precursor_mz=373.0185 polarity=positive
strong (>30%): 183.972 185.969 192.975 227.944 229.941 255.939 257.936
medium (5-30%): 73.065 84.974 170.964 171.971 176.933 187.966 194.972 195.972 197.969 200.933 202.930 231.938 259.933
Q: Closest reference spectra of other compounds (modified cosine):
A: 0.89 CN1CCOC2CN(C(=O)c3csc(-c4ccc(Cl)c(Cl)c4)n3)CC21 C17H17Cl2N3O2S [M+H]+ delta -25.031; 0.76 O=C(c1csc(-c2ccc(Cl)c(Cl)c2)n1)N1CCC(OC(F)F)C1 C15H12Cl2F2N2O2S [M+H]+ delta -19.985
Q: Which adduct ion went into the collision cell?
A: [M+H]+
Q: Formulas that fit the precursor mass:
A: C15H14Cl2N2O3S (+2.7 ppm), C13H4N6O8 (+5.8 ppm), C12H15Cl2F5OS (-7.7 ppm); 197 CHNOPSFCl formulas within 10 ppm
Q: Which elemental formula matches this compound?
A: C15H14Cl2N2O3S
Q: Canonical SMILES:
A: COC(=O)C(C)(C)NC(=O)c1csc(-c2ccc(Cl)cc2Cl)n1
Q: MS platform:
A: Bruker timsTOF Pro 2
Q: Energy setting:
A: 60 eV
Q: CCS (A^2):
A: 184.3
